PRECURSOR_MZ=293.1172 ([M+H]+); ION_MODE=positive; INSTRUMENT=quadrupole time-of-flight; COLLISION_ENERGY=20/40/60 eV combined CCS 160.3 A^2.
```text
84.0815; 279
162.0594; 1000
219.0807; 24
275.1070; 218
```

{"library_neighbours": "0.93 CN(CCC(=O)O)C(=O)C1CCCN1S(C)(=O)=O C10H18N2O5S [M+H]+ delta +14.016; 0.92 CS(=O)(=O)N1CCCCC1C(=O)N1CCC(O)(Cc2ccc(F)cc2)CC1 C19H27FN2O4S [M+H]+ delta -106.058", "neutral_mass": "292.1093", "formula": "C11H20N2O5S", "neutral_losses": "H2O (water) to 275.1070", "diagnostic_ions": "84.0815 = tetrahydropyridinium (piperidine type)", "groups": "carboxylic acid, amide, sulfonamide, piperidine", "smiles": "C(=O)(NCC(C)C(=O)O)C1CCCCN1S(C)(=O)=O"}
